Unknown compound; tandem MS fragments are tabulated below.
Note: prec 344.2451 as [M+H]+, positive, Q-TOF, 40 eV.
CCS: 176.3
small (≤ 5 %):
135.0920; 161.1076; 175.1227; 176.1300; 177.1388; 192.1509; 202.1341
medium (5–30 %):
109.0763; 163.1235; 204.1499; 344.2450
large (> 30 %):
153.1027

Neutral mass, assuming [M+H]+: 344.2451 - 1.0073 = 343.2378 Da.
11 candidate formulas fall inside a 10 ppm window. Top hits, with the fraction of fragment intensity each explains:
C16H30FN5O2 -1.5 ppm, 87%
C19H29N5O +1.8 ppm, 99%
C17H34N3O2P -3.0 ppm, 87%
Fragment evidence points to C19H29N5O; deviation +1.8 ppm, 8 rings plus double bonds.
With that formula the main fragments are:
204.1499 C12H18N3+, loss of C7H12N2O
177.1388 C11H17N2+, loss of C8H13N3O
163.1235 C10H15N2+, loss of C9H15N3O
153.1027 C8H13N2O+, loss of C11H17N3
109.0763 C6H9N2+, loss of C13H21N3O
Product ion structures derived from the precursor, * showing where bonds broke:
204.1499 *CNCc1ccnc(N2CCCCC2)c1
177.1388 *Cc1ccnc(N2CCCCC2)c1
163.1235 *c1ccnc(N2CCCCC2)c1
153.1027 *Cc1c(C)nn(CCO)c1C
The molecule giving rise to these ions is c1cc(CNCc2c(C)nn(CCO)c2C)cc(N2CCCCC2)n1 (C19H29N5O).
